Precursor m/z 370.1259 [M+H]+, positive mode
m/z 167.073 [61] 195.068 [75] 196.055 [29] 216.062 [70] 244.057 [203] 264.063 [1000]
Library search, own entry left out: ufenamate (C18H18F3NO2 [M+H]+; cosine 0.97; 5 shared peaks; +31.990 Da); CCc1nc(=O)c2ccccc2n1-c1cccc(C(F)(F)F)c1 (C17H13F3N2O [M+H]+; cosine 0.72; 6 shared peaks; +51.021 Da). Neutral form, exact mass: 369.1188. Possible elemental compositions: C18H18F3NO4 (-0.5 ppm), C12H24Cl2F3N3O2 (-3.1 ppm), C17H16FN7S (+3.9 ppm); 49 CHNOPSFCl formulas within 5 ppm. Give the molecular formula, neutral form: C18H18F3NO4. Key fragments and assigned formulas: 264.063 C14H9F3NO+, 244.057 C14H8F2NO+, 216.062 C13H8F2N+, 195.068 C13H9NO+, 167.073 C12H9N+. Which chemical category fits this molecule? Benzenoids > Benzene and substituted derivatives > Benzoic acids and derivatives. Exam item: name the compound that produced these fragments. Etofenamate. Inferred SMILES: O=C(OCCOCCO)c1ccccc1Nc1cccc(C(F)(F)F)c1. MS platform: Orbitrap ID-X. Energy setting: stepped or merged NCE 15/20/60.
